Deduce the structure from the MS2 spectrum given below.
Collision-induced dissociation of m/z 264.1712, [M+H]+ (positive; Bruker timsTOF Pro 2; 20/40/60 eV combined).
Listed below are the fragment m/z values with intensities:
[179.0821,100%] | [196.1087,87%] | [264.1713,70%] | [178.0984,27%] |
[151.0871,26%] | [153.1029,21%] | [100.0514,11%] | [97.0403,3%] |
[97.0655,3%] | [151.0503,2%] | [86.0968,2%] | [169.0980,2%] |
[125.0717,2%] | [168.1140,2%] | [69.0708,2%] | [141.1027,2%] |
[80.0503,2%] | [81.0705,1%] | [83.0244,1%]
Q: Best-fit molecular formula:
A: C14H21N3O2
Q: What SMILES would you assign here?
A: c1(CC(=O)NC2CCCC2)noc(CC2CCC2)n1
